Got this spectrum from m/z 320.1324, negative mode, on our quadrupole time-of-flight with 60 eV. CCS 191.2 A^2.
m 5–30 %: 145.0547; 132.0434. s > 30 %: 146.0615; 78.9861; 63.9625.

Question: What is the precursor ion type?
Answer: [M-H]-
Question: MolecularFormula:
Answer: C17H23NO3S
Question: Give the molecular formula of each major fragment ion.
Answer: 146.0615 C9H8NO-, 145.0547 C9H7NO-, 78.9861 CH3O2S-, 63.9625 O2S-
Question: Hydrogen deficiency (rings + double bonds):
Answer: 7
Question: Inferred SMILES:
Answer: C1CCCC=C1CC(=O)Nc1cccc(CS(C)(=O)=O)c1C
